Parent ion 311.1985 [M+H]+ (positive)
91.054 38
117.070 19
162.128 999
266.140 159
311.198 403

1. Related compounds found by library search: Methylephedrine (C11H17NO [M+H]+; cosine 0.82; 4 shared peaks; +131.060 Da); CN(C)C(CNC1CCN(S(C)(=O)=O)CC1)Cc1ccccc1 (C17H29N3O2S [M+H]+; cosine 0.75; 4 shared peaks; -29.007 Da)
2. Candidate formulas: C17H22N6 (+2.0 ppm), C13H27FN2O5 (+2.7 ppm), C16H32ClFS (+4.8 ppm), C10H27N6O3P (+9.7 ppm); 23 CHNOPSFCl formulas within 10 ppm
3. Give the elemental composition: C17H22N6
4. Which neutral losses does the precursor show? C2H7N (dimethylamine or ethylamine) to 266.140
5. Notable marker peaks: 91.054 = benzyl/tropylium
6. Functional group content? tertiary amine, benzene ring, pyrimidine
7. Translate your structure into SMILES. Cc1cc(NCC(Cc2ccccc2)N(C)C)n2ncnc2n1
8. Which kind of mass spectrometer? Bruker timsTOF Pro 2
9. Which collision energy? 20 eV
10. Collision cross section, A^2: 178.3
